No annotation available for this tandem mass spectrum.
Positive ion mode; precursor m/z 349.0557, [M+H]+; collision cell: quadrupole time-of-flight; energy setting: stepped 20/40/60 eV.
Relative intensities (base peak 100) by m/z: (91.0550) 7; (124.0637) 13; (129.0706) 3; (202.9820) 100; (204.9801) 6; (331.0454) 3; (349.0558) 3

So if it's [M+H]+, the molecule itself is 349.0557 - 1.0073 = 348.0484 Da.
Allowing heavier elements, C16H17BrN2O2 fits at +3.1 ppm (RDBE 9).
Fragments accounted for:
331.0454 C16H16BrN2O+, loss of water (H2O)
202.9820 C6H8BrN2O+, loss of C10H10O
124.0637 C6H8N2O+, loss of C10H10BrO
91.0550 C7H7+, loss of C9H11BrN2O2; benzyl/tropylium
Substructures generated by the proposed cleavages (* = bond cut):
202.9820 *Nc1cn(C)cc(Br)c1=O
124.0637 *Nc1cn(C)cc(*)c1=O
91.0550 *Cc1ccccc1
The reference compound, Cn1cc(Br)c(=O)c(NC(=O)CCCc2ccccc2)c1, has the formula C16H17BrN2O2.
